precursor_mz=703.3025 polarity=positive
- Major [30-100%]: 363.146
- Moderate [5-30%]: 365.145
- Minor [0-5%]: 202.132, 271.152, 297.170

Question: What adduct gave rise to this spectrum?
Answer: [2M+Na]+
Question: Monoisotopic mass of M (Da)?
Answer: 340.1569
Question: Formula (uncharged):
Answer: C15H24N4O3S
Question: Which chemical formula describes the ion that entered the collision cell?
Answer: C30H48N8NaO6S2+
Question: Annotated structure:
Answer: Cc1cc(C)n(C2CCCN(C(=O)CN3CCCS3(=O)=O)C2)n1
Question: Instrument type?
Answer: Bruker timsTOF Pro 2
Question: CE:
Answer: stepped 20/40/60 eV
Question: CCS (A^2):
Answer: 252.9
